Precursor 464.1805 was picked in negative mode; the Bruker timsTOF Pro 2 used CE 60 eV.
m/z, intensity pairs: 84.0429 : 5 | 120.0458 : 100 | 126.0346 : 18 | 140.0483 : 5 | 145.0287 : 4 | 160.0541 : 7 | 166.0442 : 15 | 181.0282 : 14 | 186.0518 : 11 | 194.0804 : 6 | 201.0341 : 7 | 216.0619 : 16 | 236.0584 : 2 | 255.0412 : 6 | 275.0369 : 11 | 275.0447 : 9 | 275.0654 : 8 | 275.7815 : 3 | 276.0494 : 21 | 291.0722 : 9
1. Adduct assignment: [M+HCOO]-
2. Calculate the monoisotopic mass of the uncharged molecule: 419.1821
3. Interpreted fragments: 181.0282 C10H4F3-, 120.0458 C7H6NO-
4. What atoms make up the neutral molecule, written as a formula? C22H24F3N3O2
5. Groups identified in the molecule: amide; tertiary amine; benzene ring; piperazine; trifluoromethyl
6. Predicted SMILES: c1(C(=O)NCCC(=O)N2CCN(Cc3cccc(C(F)(F)F)c3)CC2)ccccc1
